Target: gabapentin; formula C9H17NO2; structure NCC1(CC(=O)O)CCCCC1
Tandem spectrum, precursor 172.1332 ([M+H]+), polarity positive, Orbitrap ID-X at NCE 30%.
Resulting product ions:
tall (>30%): 55.0177 [C3H3O+] / 137.0961 [C9H13O+] / 154.1227 [C9H16NO+]
medium (5-30%): 67.0541 [C5H7+] / 91.0541 / 93.0697 [C7H9+] / 95.0854 [C7H11+] / 109.1011 [C8H13+] / 119.0855 [C9H11+] / 136.1121 [C9H14N+] / 172.1335 [C9H18NO2+]
short (<5%): 155.1066 [C9H15O2+]
